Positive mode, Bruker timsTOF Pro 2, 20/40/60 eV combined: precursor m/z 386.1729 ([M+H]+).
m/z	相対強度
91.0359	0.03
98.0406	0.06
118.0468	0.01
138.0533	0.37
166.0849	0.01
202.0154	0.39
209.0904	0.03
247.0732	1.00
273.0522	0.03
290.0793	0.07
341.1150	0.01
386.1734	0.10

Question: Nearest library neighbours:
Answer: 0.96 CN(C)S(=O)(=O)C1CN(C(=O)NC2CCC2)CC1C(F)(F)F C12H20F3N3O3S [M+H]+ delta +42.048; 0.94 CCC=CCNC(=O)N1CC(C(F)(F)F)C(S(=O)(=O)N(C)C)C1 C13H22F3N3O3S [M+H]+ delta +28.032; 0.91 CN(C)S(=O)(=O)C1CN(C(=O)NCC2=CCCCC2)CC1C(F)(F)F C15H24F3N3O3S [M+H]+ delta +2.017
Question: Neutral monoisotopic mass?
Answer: 385.1647
Question: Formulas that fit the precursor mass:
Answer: C15H26F3N3O3S (+2.4 ppm), C13H23N9O3S (+3.0 ppm), C16H33FNO2PS2 (-4.7 ppm), C16H25FN5O3P (-5.9 ppm), C20H26F3NOS (-8.0 ppm); 82 CHNOPSFCl formulas within 10 ppm
Question: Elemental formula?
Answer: C15H26F3N3O3S
Question: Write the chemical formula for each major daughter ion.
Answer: 290.0793 C8H15F3N3O3S+, 202.0154 C5H7F3NO2S+, 138.0533 C5H7F3N+
Question: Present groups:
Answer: sulfonamide; urea; pyrrolidine; trifluoromethyl
Question: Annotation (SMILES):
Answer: CN(C)S(=O)(=O)C1CN(C(=O)NC2CCCCCC2)CC1C(F)(F)F
